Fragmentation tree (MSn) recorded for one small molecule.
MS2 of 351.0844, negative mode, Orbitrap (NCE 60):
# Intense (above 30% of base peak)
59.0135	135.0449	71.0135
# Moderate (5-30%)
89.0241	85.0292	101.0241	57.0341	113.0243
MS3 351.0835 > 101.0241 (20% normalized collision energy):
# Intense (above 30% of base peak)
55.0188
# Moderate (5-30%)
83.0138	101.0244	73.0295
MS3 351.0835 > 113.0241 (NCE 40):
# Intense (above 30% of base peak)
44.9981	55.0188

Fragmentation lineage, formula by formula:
C14H20ClO8- -(C10H15ClO5)-> C4H5O3-
C14H20ClO8- -(C9H15ClO5)-> C5H5O3-
{"adduct": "[M+Cl]-", "formula": "C14H20O8", "class": "Carbohydrates and carbohydrate conjugates", "np_class": "Shikimates and Phenylpropanoids; Phenylethanoids (C6-C2)", "smiles": "OCC1OC(OCCc2ccc(O)c(O)c2)C(O)C(O)C1O", "name": "dopaol beta-D-glucoside", "reported_from": "Sargentodoxa cuneata, Marchantia polymorpha, among others"}
